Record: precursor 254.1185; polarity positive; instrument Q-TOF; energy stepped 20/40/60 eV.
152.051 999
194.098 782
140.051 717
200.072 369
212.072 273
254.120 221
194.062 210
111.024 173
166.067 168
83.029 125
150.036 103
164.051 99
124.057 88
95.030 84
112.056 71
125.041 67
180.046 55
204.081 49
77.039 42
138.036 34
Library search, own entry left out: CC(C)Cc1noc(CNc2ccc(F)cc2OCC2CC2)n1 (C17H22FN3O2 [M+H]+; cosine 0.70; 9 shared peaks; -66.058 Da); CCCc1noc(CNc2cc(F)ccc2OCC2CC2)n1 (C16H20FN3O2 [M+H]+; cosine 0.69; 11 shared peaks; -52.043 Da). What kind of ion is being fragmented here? [M+H]+. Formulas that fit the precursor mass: C13H16FNO3 (-0.8 ppm), C8H17ClFN5O (+2.6 ppm), C10H17F2NO4 (-5.3 ppm), C11H16ClN5 (+7.1 ppm); 16 CHNOPSFCl formulas within 10 ppm. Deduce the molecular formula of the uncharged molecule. C13H16FNO3. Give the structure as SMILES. COCC(=O)Nc1ccc(F)cc1OCC1CC1.
